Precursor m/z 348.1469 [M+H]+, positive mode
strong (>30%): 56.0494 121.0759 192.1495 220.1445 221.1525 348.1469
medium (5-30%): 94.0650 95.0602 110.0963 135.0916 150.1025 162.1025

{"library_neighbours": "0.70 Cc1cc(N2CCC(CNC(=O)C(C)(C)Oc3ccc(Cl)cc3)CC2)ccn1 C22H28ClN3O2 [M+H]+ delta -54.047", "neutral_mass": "347.1401", "formula": "C18H22ClN3O2", "fragments": "220.1445 C12H18N3O+, 192.1495 C11H18N3+, 121.0759 C7H9N2+", "rdbe": "9", "smiles": "c1cc(Cl)ccc1OC(C)(C)C(=O)N1CC(Cn2cc(C)cn2)C1", "instrument": "Orbitrap ID-X, MSn scans merged into one pseudo-MS2", "collision_energy": "merged NCE 20/30/40/60"}
